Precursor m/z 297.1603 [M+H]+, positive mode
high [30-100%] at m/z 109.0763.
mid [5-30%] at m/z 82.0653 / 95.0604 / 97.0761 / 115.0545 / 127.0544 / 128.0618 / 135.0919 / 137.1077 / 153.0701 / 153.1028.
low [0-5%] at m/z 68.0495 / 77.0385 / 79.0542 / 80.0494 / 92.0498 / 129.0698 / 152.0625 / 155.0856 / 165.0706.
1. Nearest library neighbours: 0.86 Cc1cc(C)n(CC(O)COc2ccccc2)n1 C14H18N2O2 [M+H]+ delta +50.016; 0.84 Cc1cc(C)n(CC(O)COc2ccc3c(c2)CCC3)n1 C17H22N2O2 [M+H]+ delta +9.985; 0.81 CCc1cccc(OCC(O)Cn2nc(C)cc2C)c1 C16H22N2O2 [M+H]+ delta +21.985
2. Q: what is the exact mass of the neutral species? 296.1525
3. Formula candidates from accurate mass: C12H26Cl2N4 (-1.4 ppm), C18H20N2O2 (+1.8 ppm), C12H22F2N2O4 (-5.9 ppm), C11H25FN4S2 (+8.6 ppm); 24 CHNOPSFCl formulas within 10 ppm
4. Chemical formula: C18H20N2O2
5. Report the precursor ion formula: C18H21N2O2+
6. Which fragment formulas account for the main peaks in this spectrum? 137.1077 C8H13N2+; 135.0919 C8H11N2+; 128.0618 C10H8+; 127.0544 C10H7+; 115.0545 C9H7+; 109.0763 C6H9N2+; 97.0761 C5H9N2+; 95.0604 C5H7N2+
7. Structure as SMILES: Cc1cc(C)n(CC(O)COc2cccc3ccccc23)n1
8. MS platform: Bruker timsTOF Pro 2
9. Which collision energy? 60 eV
10. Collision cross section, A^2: 167.7
